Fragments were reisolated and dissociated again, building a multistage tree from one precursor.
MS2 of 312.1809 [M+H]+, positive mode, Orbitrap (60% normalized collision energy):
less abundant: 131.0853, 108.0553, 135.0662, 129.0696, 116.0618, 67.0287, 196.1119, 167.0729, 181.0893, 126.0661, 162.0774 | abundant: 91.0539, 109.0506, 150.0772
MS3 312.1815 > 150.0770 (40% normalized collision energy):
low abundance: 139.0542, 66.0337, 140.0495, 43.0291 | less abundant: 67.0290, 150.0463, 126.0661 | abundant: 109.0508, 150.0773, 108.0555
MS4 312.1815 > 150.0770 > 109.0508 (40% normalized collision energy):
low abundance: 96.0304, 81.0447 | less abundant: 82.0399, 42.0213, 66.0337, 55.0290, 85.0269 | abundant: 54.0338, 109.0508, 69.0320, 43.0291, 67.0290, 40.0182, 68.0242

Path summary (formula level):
C17H22N5O+ -(C11H14O)-> C6H8N5+ -(C2H3N)-> C4H5N4+
Best-fit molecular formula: C17H21N5O. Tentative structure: C(CC)(CNc1cc(C)nc2ncnn12)(OC)c1ccccc1.
